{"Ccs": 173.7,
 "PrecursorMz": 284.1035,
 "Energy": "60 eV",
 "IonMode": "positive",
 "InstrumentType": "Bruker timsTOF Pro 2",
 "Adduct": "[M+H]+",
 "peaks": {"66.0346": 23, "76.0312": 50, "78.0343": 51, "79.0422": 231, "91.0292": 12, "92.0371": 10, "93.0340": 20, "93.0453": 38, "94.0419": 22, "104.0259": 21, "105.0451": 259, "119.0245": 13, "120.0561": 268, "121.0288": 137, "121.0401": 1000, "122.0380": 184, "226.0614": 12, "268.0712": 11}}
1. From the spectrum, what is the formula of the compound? C15H13N3O3
2. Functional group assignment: methoxy, benzene ring, pyridine
3. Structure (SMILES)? COc1ccc(-c2nc(-c3ccncc3)no2)cc1OC
